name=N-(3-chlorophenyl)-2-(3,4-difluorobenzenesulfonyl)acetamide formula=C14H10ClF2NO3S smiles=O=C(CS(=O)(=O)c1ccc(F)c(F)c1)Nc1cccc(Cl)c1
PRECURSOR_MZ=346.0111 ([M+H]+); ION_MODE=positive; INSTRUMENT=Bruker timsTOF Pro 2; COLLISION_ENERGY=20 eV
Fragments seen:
Large [over 30%]: 128.0264 [C6H7ClN+],176.9821 [C6H3F2O2S+]. Medium [5 to 30%]: 218.9926 [C8H5F2O3S+],327.9999 [C14H9ClF2NO2S+],346.0100 [C14H11ClF2NO3S+]. Small [up to 5%]: 141.0161.
Ion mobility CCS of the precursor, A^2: 171.1
